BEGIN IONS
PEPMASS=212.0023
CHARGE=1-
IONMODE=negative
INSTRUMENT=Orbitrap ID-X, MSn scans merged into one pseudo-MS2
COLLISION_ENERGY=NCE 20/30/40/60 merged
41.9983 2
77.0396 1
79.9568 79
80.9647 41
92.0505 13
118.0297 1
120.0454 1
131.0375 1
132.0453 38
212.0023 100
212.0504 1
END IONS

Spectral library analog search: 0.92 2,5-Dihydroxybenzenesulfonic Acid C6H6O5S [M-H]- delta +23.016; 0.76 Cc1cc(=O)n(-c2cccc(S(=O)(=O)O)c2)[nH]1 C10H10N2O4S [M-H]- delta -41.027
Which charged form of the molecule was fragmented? [M-H]-
Formulas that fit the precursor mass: C8H7NO4S (0.0 ppm), C6H9F2NOS2 (+1.0 ppm), C6HF2N5O2 (-1.2 ppm), C7H5FN3O2P (-3.6 ppm), C8H5ClFN3O (-4.4 ppm); 6 CHNOPSFCl formulas within 5 ppm
Assigned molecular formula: C8H7NO4S
Major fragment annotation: 132.0453 C8H6NO-, 80.9647 HO3S-, 79.9568 O3S-
Compound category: Organic sulfuric acids and derivatives
Pathway/superclass/class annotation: Alkaloids / Tryptophan alkaloids
Which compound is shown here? Indoxyl sulfate
Best-matching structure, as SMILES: O=S(=O)(O)Oc1c[nH]c2ccccc12
Organisms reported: Persicaria tinctoria, Isatis tinctoria, Calanthe triplicata, Calanthe discolor
